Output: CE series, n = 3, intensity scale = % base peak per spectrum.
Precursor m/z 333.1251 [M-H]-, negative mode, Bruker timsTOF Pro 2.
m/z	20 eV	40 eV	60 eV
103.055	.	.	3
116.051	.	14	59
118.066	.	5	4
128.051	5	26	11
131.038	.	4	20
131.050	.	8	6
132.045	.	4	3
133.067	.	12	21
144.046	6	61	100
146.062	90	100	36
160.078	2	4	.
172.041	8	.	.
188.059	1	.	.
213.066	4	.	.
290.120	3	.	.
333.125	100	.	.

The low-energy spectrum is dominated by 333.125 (C20H17N2O3-), the high-energy spectrum by 144.046 (C9H6NO-).
Peak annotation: 146.062 C9H8NO-, 144.046 C9H6NO-, 133.067 C9H9O-, 131.038 C8H5NO-, 128.051 C9H6N-, 116.051 C8H6N-. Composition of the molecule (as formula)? C20H18N2O3. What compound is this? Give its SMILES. Cc1c(CNC(=O)C2CC(=O)Nc3ccccc32)oc2ccccc12.
